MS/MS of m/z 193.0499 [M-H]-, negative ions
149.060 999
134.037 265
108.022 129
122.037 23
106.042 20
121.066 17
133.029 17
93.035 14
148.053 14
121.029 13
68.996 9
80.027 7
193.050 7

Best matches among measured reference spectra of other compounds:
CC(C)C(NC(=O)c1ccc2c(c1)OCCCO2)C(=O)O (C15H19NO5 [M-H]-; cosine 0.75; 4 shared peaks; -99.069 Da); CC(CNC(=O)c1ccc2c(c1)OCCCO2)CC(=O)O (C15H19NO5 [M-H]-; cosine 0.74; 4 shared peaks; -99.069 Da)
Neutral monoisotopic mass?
194.0579
Formula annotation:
C10H10O4
Which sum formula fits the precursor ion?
C10H9O4-
Key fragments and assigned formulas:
149.060 C9H9O2-, 134.037 C8H6O2-, 108.022 C6H4O2-
Which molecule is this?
8-Hydroxychroman-3-carboxylic acid
Structure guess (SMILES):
O=C(O)C1COc2c(O)cccc2C1
MS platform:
Orbitrap ID-X, MSn scans merged into one pseudo-MS2
CE:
stepped or merged NCE 15/20/40/60
